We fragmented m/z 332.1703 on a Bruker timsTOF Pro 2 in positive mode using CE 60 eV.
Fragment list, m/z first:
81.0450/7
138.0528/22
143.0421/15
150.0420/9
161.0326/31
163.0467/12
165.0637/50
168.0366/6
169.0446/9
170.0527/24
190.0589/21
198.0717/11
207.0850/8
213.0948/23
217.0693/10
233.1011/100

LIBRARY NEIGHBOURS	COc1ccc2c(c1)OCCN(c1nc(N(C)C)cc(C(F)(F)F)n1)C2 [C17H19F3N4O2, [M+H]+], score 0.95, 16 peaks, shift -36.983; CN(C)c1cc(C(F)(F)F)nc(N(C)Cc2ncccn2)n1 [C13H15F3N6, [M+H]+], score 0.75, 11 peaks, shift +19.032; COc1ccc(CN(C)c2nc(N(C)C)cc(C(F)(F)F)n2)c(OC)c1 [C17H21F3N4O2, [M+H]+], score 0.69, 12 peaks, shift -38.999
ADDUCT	[M+H]+
CANDIDATE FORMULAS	C16H24ClF2N3 (+1.0 ppm), C14H20F3N5O (+3.1 ppm), C12H26FNO8 (-3.7 ppm), C16H26FNO3S (+3.9 ppm), C13H22FN5O4 (-7.7 ppm); 36 CHNOPSFCl formulas within 10 ppm
FORMULA	C14H20F3N5O
SMILES	FC(F)(F)c1cc(N(C)C)nc(N2CCNC(=O)C2CCC)n1
